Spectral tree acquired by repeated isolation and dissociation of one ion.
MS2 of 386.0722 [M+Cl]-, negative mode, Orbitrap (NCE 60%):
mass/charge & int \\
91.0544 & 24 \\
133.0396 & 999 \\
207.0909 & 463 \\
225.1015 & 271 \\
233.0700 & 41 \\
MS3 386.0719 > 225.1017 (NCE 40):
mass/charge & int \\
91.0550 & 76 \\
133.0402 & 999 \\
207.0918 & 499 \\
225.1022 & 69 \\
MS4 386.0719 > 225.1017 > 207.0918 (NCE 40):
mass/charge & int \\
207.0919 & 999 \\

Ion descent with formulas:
C19H17ClN3O2S- -(C5H4ClNOS)-> C14H13N2O- -(H2O)-> C14H11N2-
formula	C19H17N3O2S
smiles	Cc1ccccc1C(=O)Nc1ccccc1NC(=O)Nc1cccs1
